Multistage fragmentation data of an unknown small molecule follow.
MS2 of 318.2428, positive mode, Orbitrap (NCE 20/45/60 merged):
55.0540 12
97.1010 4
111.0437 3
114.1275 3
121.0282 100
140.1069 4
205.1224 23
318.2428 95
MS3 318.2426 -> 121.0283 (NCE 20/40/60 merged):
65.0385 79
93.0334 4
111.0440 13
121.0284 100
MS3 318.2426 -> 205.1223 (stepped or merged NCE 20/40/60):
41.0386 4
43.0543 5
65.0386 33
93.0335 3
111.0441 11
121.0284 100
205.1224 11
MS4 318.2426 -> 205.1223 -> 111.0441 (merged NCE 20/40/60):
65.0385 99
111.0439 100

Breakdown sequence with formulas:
C20H32NO2+ -(C13H27N)-> C7H5O2+
C20H32NO2+ -(C7H15N)-> C13H17O2+
Which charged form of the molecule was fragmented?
[M+H]+
Assigned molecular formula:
C20H31NO2
Which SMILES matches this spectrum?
C(CCCCC)Oc1ccc(C(=O)N2CC(C)CC(C)C2)cc1
